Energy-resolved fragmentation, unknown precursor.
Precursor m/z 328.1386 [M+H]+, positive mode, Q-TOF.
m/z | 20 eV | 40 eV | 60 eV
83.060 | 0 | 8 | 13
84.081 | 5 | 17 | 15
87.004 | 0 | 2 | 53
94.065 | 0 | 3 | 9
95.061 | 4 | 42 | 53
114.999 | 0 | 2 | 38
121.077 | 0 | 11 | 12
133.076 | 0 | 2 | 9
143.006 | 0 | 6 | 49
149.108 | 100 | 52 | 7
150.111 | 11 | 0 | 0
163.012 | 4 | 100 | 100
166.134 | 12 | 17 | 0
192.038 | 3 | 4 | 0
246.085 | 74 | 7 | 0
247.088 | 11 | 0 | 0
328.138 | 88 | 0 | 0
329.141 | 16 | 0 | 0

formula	C14H16F3N5O
smiles	FC(F)(F)c1cc(C(=O)N2CCCCC2c2cnn(C)c2)[nH]n1
